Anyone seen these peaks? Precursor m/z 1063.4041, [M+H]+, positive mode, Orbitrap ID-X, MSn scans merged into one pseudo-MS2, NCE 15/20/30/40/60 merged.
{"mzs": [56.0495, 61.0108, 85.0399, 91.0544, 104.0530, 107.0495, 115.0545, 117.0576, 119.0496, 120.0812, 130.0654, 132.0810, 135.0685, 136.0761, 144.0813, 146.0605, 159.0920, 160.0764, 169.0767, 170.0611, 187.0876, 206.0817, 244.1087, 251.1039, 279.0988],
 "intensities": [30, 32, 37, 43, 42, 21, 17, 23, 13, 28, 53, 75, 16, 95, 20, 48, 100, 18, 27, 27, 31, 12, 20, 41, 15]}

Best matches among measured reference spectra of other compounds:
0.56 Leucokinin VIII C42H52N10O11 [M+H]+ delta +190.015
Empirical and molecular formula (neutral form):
C49H62N10O13S2
2D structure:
CSCCC(NC(=O)C(Cc1ccc(O)cc1)NC(=O)C(N)CC(=O)O)C(=O)NCC(=O)NC(Cc1c[nH]c2ccccc12)C(=O)NC(CCSC)C(=O)NC(CC(=O)O)C(=O)NC(Cc1ccccc1)C(N)=O
